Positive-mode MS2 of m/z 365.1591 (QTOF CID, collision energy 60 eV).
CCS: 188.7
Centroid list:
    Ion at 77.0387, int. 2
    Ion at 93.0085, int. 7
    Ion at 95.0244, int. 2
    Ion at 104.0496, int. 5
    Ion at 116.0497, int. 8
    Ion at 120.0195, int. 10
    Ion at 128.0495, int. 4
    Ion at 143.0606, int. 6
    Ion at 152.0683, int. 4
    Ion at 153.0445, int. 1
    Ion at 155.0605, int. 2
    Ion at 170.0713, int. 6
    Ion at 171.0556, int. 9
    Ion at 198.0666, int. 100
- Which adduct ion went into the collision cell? [M+H]+
- Neutral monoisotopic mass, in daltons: 364.1511
- Which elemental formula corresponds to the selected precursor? C18H20F3N4O+
- Which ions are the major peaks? 198.0666 C11H8N3O+, 170.0713 C10H8N3+, 120.0195 C5H2N3O+
- What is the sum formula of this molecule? C18H19F3N4O
- Rings/DBs: 10
- Contained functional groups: urea; benzene ring; pyrrolidine; pyrimidine; trifluoromethyl
- SMILES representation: CC1(C)C(C(F)(F)F)CCN1C(=O)Nc1cnc(-c2ccccc2)nc1
